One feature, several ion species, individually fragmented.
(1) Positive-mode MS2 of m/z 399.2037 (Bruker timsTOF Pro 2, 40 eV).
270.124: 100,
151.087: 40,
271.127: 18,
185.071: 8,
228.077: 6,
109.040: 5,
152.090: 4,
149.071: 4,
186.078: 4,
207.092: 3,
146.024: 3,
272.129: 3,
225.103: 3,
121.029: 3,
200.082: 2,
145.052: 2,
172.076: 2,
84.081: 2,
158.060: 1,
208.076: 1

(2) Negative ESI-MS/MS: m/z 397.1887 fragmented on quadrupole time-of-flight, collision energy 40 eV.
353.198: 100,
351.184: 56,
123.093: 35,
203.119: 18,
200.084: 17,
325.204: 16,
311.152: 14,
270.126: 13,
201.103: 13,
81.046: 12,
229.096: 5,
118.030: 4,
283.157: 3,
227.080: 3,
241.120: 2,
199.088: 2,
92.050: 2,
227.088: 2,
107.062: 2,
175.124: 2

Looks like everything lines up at 398.1964 from 399.2037 as [M+H]+; 398.1960 from 397.1887 as [M-H]- neutral.
{"formula": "C21H26N4O4", "fragments": "from the [M-H]- precursor, 353.198 C20H25N4O2-, 351.184 C20H23N4O2-, 203.119 C12H15N2O-, 200.084 C11H10N3O-, 123.093 C7H11N2-", "smiles": "Cc1nn(C(C)C)cc1C(=O)Nc1cccc(C(=O)N2CCCCC2C(=O)O)c1"}
